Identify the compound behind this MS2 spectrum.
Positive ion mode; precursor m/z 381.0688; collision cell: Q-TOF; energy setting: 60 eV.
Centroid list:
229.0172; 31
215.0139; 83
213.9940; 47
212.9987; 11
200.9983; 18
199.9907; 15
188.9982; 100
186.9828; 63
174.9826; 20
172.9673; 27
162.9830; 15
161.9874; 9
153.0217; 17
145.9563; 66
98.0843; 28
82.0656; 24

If [M+H]+ is correct, the neutral compound is 381.0688 - 1.0073 = 380.0615 Da.
Of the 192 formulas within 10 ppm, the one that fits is C17H15Cl2FN4O (+2.2 ppm, RDBE 11).
The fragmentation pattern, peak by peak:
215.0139 C9H9Cl2N2+, loss of C8H7FN2O
188.9982 C7H7Cl2N2+, loss of C10H9FN2O
186.9828 C7H5Cl2N2+, loss of C10H11FN2O
145.9563 C5H2Cl2N+, loss of C12H14FN3O
98.0843 C5H10N2+, loss of C12H6Cl2FN2O
Annotated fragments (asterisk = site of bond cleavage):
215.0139 *CCN(CC*)c1ncc(Cl)cc1Cl
145.9563 *c1ncc(Cl)cc1Cl
98.0843 *CN1CCN(*)CC1
Record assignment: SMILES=Fc1ccc2oc(CN3CCN(c4ncc(Cl)cc4Cl)CC3)nc2c1; formula=C17H15Cl2FN4O
